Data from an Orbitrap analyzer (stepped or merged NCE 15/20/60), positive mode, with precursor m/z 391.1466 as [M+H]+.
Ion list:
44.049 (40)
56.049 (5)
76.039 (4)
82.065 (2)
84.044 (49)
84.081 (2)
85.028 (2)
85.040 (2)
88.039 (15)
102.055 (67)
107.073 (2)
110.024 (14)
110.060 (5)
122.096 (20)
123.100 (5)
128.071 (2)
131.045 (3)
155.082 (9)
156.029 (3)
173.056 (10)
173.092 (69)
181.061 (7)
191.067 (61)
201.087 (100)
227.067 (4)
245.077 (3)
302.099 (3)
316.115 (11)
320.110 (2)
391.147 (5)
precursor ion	C14H23N4O9+
fragments	201.087 C8H13N2O4+, 173.092 C7H13N2O3+, 102.055 C4H8NO2+
formula	C14H22N4O9
name	Epitalon
smiles	CC(N)C(=O)NC(CCC(=O)O)C(=O)NC(CC(=O)O)C(=O)NCC(=O)O
